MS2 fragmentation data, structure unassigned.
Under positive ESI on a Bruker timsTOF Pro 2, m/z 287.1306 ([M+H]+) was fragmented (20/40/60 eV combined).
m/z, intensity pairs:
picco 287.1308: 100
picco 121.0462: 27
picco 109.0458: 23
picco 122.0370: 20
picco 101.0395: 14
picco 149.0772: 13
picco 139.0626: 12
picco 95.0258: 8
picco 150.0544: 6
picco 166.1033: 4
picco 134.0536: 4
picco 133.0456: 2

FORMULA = C15H15FN4O
SMILES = Nc1ncncc1C(=O)NCC1(c2ccc(F)cc2)CC1
